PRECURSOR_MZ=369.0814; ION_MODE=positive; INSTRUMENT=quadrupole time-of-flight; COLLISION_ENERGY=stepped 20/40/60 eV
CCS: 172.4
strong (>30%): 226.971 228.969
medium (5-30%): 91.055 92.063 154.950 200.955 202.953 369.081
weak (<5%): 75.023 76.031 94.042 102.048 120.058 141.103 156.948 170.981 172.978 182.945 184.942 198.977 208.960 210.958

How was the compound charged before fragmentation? [M+H]+
From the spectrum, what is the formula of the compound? C16H21BrN2O3
Structure, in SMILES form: CC(=O)N1CCCN(Cc2cc3c(cc2Br)OCCO3)CC1
